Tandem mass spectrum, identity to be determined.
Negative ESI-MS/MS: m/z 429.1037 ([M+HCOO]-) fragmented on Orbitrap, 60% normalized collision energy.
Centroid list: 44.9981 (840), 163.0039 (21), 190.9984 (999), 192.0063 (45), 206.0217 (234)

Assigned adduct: [M+HCOO]-. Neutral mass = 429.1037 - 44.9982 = 384.1055 Da.
5 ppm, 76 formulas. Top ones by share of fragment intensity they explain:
C11H13FN10O5 +0.1 ppm, 100%
C17H20O10 -0.4 ppm, 100%
C12H17N8O5P -1.2 ppm, 100%
C13H17ClN8O4 -1.6 ppm, 100%
Result: C17H20O10 (-0.4 ppm, RDBE 8). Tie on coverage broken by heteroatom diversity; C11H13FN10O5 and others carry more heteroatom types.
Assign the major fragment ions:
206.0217 C10H6O5-, loss of C8H15O7
44.9981 CHO2-, loss of C17H20O10
Natural-product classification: Shikimates and Phenylpropanoids; Coumarins; Simple coumarins
Which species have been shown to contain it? Salsola laricifolia
Confirmed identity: 6,7-dimethoxy-8-[(2S,3R,4S,5S,6R)-3,4,5-trihydroxy-6-(hydroxymethyl)oxan-2-yl]oxychromen-2-one, C17H20O10, COc1cc2ccc(=O)oc2c(OC2OC(CO)C(O)C(O)C2O)c1OC
